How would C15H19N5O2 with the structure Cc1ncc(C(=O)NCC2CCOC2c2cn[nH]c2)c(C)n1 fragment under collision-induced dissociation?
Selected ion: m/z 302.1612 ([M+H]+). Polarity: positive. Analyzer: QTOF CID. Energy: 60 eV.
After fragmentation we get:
66.034 30 C4H4N+
77.038 11
80.050 66 C5H6N+
81.045 58 C4H5N2+
92.037 5 C5H4N2+
93.058 9 C6H7N+
94.029 80 C5H4NO+
94.064 10 C6H8N+
95.024 11 C4H3N2O+
105.044 5 C6H5N2+
106.065 12 C7H8N+
107.060 100 C6H7N2+
108.068 13 C6H8N2+
116.050 4 C8H6N+
118.052 4 C7H6N2+
119.062 13 C7H7N2+
121.076 6 C7H9N2+
133.079 5
135.056 90 C7H7N2O+
